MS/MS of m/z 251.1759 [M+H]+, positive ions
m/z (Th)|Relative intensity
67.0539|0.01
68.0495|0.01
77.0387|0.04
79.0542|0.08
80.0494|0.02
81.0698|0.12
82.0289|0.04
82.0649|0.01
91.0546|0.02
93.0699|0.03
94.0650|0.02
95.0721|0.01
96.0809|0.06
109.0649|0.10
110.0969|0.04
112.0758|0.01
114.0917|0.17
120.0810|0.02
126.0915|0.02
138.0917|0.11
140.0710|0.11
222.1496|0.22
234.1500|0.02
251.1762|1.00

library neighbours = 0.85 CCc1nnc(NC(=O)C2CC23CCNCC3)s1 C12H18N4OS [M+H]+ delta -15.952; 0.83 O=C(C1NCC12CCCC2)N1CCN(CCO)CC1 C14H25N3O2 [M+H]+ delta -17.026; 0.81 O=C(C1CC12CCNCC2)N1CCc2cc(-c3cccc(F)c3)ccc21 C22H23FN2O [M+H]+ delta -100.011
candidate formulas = C7H22N8S (-0.8 ppm), C14H22N2O2 (+2.0 ppm), C11H23FN2O3 (-2.6 ppm), C7H19FN8O (+8.1 ppm); 7 CHNOPSFCl formulas within 10 ppm
formula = C14H22N2O2
fragments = 222.1496 C13H20NO2+; 114.0917 C6H12NO+; 81.0698 C6H9+
smiles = O=C(C1CC12CCNCC2)N1CC2CCC(C1)O2
name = 3-{6-azaspiro[2.5]octane-1-carbonyl}-8-oxa-3-azabicyclo[3.2.1]octane
instrument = Bruker timsTOF Pro 2
collision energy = 20/40/60 eV combined
ccs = 158.1
